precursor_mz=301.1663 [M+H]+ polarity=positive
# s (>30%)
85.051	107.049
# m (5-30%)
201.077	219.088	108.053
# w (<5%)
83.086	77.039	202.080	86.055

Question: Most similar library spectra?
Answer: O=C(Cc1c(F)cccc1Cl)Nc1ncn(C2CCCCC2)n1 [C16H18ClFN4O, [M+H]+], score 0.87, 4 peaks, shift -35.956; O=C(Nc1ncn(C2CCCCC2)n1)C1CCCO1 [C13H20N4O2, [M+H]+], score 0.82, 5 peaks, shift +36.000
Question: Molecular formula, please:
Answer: C16H20N4O2
Question: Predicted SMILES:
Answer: O=C(Cc1cccc(O)c1)Nc1ncn(C2CCCCC2)n1
Question: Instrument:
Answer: Bruker timsTOF Pro 2
Question: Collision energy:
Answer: 40 eV
Question: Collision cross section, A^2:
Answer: 178.3
